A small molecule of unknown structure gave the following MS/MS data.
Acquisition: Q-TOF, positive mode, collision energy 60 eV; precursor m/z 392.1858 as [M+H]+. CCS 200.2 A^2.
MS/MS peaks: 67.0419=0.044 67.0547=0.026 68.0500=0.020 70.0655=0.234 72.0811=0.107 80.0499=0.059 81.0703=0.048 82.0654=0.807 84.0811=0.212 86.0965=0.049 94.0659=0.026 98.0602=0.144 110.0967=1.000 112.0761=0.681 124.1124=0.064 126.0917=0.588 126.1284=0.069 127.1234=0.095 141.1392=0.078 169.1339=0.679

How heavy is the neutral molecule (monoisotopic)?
391.1775
Give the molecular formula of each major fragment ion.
169.1339 C9H17N2O+; 126.0917 C7H12NO+; 112.0761 C6H10NO+; 110.0967 C7H12N+; 98.0602 C5H8NO+; 84.0811 C5H10N+; 82.0654 C5H8N+; 70.0655 C4H8N+
The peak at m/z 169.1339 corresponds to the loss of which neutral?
C10H10ClN3O
Candidate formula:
C19H26ClN5O2
Count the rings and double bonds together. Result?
9
What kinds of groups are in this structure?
amide, methoxy, tertiary amine, benzene ring, piperidine, aryl chloride
Proposed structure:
CC(C)N1CCC(NC(=O)Cn2cc(-c3cc(OC)ccc3Cl)nn2)CC1
